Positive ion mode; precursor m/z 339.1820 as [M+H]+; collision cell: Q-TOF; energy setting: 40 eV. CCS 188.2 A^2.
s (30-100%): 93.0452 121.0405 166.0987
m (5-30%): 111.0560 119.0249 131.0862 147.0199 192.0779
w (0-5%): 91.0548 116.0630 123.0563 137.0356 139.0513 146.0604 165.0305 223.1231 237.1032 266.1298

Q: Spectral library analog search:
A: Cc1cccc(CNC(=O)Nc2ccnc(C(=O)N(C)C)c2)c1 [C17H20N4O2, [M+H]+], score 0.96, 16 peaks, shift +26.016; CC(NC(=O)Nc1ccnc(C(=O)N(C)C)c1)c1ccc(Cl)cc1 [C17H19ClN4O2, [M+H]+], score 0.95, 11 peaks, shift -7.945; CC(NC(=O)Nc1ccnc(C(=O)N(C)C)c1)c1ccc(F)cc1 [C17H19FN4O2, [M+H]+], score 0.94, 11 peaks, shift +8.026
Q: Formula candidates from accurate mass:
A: C19H22N4O2 (+1.3 ppm), C14H25F3N4S (-1.4 ppm), C19H30OS2 (+2.7 ppm), C19H27FO2S (+9.3 ppm); 39 CHNOPSFCl formulas within 10 ppm
Q: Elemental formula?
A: C19H22N4O2
Q: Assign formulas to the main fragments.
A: 192.0779 C9H10N3O2+, 166.0987 C8H12N3O+, 147.0199 C7H3N2O2+, 131.0862 C10H11+, 121.0405 C6H5N2O+, 119.0249 C6H3N2O+, 93.0452 C5H5N2+
Q: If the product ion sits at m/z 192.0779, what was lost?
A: C10H13N
Q: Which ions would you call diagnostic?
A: 91.0548 = benzyl/tropylium
Q: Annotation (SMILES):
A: CN(C)C(=O)c1cc(NC(=O)NCc2ccc(C3CC3)cc2)ccn1
